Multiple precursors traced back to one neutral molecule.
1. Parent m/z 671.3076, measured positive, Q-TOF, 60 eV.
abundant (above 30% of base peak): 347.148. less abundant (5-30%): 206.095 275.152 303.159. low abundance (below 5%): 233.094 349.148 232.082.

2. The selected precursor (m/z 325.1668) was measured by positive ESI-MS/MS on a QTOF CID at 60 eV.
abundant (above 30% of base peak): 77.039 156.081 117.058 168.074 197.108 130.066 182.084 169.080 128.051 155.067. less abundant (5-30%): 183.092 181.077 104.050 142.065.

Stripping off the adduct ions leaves 324.1592 from 671.3076 as [2M+Na]+; 324.1595 from 325.1668 as [M+H]+.
- Best-fit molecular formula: C18H20N4O2
- Key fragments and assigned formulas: from the [M+H]+ precursor, 197.108 C13H13N2+, 183.092 C12H11N2+, 182.084 C12H10N2+, 181.077 C12H9N2+, 77.039 C6H5+
- SMILES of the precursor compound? CCCc1nn(Cc2nn(-c3ccccc3)c3c2CCC3)c(=O)o1
